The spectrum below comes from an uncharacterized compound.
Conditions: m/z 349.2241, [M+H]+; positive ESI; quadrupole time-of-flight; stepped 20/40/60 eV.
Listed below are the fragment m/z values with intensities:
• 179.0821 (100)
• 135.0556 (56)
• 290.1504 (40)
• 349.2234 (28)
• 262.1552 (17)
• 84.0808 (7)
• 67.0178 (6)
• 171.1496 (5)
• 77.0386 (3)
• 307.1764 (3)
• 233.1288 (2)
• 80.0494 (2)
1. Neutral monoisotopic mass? 348.2161
2. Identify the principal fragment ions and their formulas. 290.1504 C15H20N3O3+, 262.1552 C14H20N3O2+, 179.0821 C9H11N2O2+, 171.1496 C9H19N2O+, 135.0556 C7H7N2O+, 84.0808 C5H10N+, 67.0178 C4H3O+
3. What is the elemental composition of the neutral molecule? C18H28N4O3
4. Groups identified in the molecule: amide; lactam; piperazine; pyrazole
5. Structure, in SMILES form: CC1Cc2c(C(=O)N3CC(=O)N(C(C)C)C(C)(C)C3)n[nH]c2C(C)O1
